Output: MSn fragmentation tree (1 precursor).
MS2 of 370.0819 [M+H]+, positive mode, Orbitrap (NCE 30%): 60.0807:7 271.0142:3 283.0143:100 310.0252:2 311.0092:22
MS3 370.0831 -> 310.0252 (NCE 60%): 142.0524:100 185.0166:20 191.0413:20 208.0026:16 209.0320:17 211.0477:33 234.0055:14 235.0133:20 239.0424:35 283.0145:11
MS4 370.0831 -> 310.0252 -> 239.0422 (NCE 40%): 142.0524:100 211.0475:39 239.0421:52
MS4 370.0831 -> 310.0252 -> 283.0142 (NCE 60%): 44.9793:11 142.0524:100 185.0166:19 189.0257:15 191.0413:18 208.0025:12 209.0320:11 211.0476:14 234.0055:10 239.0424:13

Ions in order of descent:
C16H15F3N3O2S+ -(C3H8O)-> C13H7F3N3OS+ -(C2HNS)-> C11H6F3N2O+
C16H15F3N3O2S+ -(C3H8O)-> C13H7F3N3OS+ -(CHN)-> C12H6F3N2OS+
Q: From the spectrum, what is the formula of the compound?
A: C16H14F3N3O2S
Q: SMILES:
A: C(#N)c1c(C(F)(F)F)cc(-c2ccco2)nc1SCC(=O)NCCC
